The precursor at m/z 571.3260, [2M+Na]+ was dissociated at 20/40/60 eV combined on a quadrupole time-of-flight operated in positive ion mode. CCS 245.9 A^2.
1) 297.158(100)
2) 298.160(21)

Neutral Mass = 274.1681
Formula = C16H22N2O2
Fragments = 297.158 C16H22N2NaO2+
